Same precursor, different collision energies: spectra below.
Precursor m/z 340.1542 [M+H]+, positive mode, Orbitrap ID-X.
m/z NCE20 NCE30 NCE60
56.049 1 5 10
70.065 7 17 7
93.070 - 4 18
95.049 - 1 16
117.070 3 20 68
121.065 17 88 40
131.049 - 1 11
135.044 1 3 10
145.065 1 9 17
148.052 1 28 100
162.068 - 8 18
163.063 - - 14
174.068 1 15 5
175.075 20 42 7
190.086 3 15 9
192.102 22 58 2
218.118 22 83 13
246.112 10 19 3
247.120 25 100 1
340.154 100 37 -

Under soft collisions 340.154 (C20H22NO4+) leads; under hard collisions 148.052 (C9H8O2+) leads.
FRAGMENTS	247.120 C14H17NO3+; 246.112 C14H16NO3+; 218.118 C13H16NO2+; 192.102 C11H14NO2+; 190.086 C11H12NO2+; 175.075 C11H11O2+; 174.068 C11H10O2+; 163.063 C9H9NO2+
FORMULA	C20H21NO4
SMILES	CC(Oc1ccccc1)C(=O)N1CCC(c2ccc3c(c2)OCO3)C1
